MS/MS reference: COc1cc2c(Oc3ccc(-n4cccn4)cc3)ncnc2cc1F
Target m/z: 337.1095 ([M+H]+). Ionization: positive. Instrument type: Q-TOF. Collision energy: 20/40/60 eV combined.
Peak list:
- S (over 30%): 337.110 [C18H14FN4O2+]
- M (5 to 30%): 113.040 116.050 125.027 140.051 143.060 [C9H7N2+] 168.046 170.072 322.086 [C17H11FN4O2+]
- W (up to 5%): 80.014 97.033 106.029 117.049 142.054 152.051 178.032 [C9H5FNO2+] 195.057 [C9H8FN2O2+] 294.087 321.078 [C17H10FN4O2+]
Ion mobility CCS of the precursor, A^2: 184.0
